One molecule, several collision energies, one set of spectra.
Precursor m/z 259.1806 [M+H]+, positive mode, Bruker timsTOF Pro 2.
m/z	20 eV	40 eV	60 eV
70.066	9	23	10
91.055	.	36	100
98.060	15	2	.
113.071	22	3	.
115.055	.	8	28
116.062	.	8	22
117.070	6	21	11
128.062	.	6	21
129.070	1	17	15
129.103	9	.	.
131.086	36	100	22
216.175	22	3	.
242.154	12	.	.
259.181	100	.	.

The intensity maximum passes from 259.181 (C16H23N2O+) at low energy to 91.055 (C7H7+) at high energy.
Fragments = 242.154 C16H20NO+, 216.175 C15H22N+, 131.086 C10H11+, 129.070 C10H9+, 128.062 C10H8+, 117.070 C9H9+, 116.062 C9H8+, 115.055 C9H7+
Formula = C16H22N2O
Smiles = NC(=O)N1CCCC1CC1CCCc2ccccc21
